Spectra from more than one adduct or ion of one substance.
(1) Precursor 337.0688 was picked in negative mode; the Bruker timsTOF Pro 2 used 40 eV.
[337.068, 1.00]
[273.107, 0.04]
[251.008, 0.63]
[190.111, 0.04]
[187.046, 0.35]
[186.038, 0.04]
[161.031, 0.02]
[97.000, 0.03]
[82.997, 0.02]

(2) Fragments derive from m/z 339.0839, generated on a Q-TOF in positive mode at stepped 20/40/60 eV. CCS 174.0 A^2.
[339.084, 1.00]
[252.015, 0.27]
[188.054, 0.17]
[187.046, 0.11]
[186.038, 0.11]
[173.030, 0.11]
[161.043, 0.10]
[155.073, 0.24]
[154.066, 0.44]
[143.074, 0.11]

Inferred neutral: 338.0761 from 337.0688 as [M-H]-, 338.0766 from 339.0839 as [M+H]+
Molecular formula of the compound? C15H18N2O3S2. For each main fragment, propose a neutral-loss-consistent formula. from the [M+H]+ precursor, 252.015 C11H10NO2S2+, 143.074 C10H9N+. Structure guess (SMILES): O=S(=O)(Nc1cccc(CN2CCOCC2)c1)c1cccs1.
